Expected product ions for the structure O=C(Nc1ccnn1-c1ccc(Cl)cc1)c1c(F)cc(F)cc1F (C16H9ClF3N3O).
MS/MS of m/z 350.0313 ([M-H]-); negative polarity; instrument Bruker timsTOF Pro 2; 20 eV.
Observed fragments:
strong (>30%): 350.031 131.011
medium (5-30%): 111.005
weak (<5%): 330.025
